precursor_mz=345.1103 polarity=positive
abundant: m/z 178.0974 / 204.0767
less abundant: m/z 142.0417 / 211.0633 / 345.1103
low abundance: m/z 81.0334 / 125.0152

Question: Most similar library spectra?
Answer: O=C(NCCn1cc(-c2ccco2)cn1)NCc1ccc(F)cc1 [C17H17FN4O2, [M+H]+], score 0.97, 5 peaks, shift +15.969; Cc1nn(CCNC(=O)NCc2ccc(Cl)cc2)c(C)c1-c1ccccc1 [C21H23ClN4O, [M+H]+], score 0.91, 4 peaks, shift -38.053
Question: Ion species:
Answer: [M+H]+
Question: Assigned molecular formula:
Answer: C17H17ClN4O2
Question: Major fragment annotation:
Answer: 211.0633 C10H12ClN2O+; 204.0767 C10H10N3O2+; 178.0974 C9H12N3O+; 142.0417 C7H9ClN+; 125.0152 C7H6Cl+
Question: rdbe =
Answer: 11
Question: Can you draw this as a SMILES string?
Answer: O=C(NCCn1cc(-c2ccoc2)cn1)NCc1ccc(Cl)cc1
Question: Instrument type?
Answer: Orbitrap ID-X
Question: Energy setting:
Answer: NCE 15%
